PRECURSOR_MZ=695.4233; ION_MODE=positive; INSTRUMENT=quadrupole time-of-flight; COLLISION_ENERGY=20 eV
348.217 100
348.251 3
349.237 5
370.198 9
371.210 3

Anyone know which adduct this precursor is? [2M+H]+. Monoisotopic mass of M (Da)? 347.2097. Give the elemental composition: C20H29NO4. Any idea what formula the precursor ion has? C40H59N2O8+. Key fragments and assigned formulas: 348.217 C20H30NO4+.
